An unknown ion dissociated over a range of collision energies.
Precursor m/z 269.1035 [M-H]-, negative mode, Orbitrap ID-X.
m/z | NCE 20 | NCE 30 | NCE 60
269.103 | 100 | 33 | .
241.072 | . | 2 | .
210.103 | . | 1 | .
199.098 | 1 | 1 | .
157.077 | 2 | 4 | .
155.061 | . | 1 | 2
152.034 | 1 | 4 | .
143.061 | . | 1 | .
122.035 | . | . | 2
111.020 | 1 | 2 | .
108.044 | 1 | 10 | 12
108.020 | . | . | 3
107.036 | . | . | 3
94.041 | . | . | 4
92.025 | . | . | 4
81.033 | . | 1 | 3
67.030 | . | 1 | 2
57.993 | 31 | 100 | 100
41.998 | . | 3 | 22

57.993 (CNO2-) becomes the base peak at high energy, while 269.103 (C14H13N4O2-) holds that role at low energy.
- Annotate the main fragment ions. 108.044 C4H4N4-, 57.993 CNO2-, 41.998 CNO-
- Predicted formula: C14H14N4O2
- SMILES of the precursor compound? O=C(NO)c1cnc(NC2(c3ccccc3)CC2)nc1
